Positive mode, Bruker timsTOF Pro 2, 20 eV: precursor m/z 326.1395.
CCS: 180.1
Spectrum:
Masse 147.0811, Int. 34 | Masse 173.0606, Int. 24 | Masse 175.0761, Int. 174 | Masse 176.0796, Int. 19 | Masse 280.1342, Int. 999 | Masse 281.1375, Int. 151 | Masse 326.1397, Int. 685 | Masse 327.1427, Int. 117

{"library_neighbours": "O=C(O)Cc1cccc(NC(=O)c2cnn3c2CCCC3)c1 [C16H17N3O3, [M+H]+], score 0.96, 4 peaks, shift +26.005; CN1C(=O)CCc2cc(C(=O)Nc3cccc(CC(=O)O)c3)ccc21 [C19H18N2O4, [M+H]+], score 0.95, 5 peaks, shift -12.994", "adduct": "[M+H]+", "formula": "C19H19NO4", "fragments": "280.1342 C18H18NO2+, 175.0761 C11H11O2+, 147.0811 C10H11O+", "neutral_losses": "CH2O2 (formic acid (or H2O + CO)) to 280.1342", "smiles": "CC1(C)COc2c(C(=O)Nc3cccc(CC(=O)O)c3)cccc21"}
